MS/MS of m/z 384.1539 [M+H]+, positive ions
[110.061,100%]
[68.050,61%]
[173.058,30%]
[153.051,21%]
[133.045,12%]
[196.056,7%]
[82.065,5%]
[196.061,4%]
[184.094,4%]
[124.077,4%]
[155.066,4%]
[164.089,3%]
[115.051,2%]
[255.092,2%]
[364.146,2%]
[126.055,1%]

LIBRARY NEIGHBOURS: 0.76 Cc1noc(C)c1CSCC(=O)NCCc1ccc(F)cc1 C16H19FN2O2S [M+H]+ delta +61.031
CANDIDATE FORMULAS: C13H24ClF2N7S (-1.1 ppm), C18H20F3N3O3 (+2.5 ppm), C13H26F4NO5P (-4.8 ppm); 100 CHNOPSFCl formulas within 10 ppm
FORMULA: C18H20F3N3O3
FRAGMENTS: 196.056 C10H8F2NO+; 184.094 C10H12F2N+; 173.058 C9H8F3+; 155.066 C9H9F2+; 153.051 C9H7F2+; 133.045 C9H6F+; 82.065 C5H8N+; 68.050 C4H6N+
SMILES: Cc1noc(C)c1CN(C)C(=O)C(=O)NC(C)c1cccc(C(F)(F)F)c1
INSTRUMENT: Bruker timsTOF Pro 2
COLLISION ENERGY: 40 eV
CCS: 175.7
